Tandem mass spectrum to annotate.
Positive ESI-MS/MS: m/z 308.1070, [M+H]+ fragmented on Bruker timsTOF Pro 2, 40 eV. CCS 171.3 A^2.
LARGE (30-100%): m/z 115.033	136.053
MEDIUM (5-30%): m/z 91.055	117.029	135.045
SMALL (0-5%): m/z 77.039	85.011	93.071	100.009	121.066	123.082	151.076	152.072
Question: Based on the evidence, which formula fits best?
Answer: C14H17N3O3S
Question: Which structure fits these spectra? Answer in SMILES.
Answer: CCc1nnsc1C(=O)NCc1cccc(OC)c1OC
